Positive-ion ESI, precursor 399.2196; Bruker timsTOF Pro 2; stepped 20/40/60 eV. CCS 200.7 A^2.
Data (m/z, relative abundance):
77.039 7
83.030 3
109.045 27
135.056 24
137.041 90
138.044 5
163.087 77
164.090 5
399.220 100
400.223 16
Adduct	[M+H]+
Neutral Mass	398.2118
Fragments	137.041 C8H6FO+; 135.056 C7H7N2O+; 109.045 C7H6F+
Formula	C22H27FN4O2
Rdbe	11
Smiles	CCn1nc(C(=O)N2CCC(N(C)C(=O)c3ccc(F)cc3C)C2)cc1C1CC1
